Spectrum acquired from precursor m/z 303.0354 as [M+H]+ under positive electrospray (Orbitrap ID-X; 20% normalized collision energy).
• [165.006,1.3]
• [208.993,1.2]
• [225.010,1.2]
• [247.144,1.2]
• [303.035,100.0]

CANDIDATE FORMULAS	C15H11ClN2OS (+0.2 ppm), C13H7FN4O2S (+2.5 ppm), C9H12F2O7S (+3.1 ppm), C13H10N4OS2 (-4.9 ppm); 31 CHNOPSFCl formulas within 5 ppm
FORMULA	C15H11ClN2OS
CLASS	Benzenoids > Benzene and substituted derivatives > Aniline and substituted anilines
SMILES	Oc1ccc(Nc2nc(-c3ccc(Cl)cc3)cs2)cc1
NAME	SKI II
